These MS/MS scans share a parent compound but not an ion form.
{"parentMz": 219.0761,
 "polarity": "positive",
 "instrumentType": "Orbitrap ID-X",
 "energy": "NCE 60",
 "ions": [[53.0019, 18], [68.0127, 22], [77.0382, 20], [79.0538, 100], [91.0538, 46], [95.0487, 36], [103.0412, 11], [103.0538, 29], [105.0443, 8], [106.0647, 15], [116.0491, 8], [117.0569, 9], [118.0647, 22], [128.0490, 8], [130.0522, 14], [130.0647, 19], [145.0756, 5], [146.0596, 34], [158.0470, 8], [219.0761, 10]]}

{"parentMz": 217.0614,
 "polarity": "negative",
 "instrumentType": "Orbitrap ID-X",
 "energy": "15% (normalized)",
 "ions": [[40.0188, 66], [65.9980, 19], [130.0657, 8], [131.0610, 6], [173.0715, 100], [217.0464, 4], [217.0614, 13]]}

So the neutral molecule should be 218.0688 from 219.0761 as [M+H]+; 218.0687 from 217.0614 as [M-H]-.
Based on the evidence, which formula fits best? C11H10N2O3. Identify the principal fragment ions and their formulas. from the [M+H]+ precursor, 130.0522 C8H6N2+, 91.0538 C7H7+, 79.0538 C6H7+, 77.0382 C6H5+, 68.0127 C3H2NO+. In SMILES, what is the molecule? Cc1ccc(-n2[nH]c(C(=O)O)cc2=O)cc1.
